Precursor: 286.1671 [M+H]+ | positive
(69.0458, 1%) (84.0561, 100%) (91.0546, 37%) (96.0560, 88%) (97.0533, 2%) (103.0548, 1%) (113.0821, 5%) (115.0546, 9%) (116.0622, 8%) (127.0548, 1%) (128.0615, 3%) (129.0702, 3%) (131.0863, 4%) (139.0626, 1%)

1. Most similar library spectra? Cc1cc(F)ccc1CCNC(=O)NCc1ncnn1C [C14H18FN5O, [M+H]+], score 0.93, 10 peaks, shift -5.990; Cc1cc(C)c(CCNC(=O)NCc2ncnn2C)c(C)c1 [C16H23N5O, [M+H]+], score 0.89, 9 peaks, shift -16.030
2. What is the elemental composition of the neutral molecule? C15H19N5O
3. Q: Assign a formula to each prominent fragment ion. 96.0560 C4H6N3+; 91.0546 C7H7+; 84.0561 C3H6N3+
4. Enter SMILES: Cn1ncnc1CNC(=O)NC1CC(c2ccccc2)C1
5. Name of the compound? 1-[(1-methyl-1H-1,2,4-triazol-5-yl)methyl]-3-(3-phenylcyclobutyl)urea
6. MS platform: Bruker timsTOF Pro 2
7. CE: 60 eV
8. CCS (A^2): 176.4
